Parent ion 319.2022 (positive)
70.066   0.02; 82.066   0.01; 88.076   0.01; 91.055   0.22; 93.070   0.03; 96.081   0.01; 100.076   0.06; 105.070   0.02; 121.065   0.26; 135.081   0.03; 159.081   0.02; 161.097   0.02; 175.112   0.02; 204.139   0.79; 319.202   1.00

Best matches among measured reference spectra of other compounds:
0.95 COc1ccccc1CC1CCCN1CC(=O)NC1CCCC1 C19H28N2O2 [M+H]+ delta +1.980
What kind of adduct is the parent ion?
[M+H]+
Formula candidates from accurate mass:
C15H27FN2O4 (-1.8 ppm), C18H26N2O3 (+1.8 ppm), C16H28F2N2S (+2.5 ppm), C16H23FN6 (-6.0 ppm), C13H24F2N6O (-9.6 ppm); 17 CHNOPSFCl formulas within 10 ppm
Neutral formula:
C18H26N2O3
Parent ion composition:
C18H27N2O3+
Telltale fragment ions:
100.076 = methylene-morpholinium, 91.055 = benzyl/tropylium
Propose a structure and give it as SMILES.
C1CCN(CC(=O)N2CCOCC2)C1Cc1ccccc1OC
Identity:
2-{2-[(2-methoxyphenyl)methyl]pyrrolidin-1-yl}-1-(morpholin-4-yl)ethan-1-one
Instrument:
Bruker timsTOF Pro 2
Which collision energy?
stepped 20/40/60 eV
Collision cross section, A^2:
173.3
